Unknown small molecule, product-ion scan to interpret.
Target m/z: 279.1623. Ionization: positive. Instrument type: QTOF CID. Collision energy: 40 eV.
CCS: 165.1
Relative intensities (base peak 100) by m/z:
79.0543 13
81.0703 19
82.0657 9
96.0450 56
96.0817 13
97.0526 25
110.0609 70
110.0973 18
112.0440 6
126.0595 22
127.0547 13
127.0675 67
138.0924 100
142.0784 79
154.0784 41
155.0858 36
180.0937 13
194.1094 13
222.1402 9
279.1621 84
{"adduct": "[M+H]+", "formula": "C14H19FN4O", "smiles": "CCc1ncnc(N2CCCC3C(=O)N(C)CC32)c1F"}
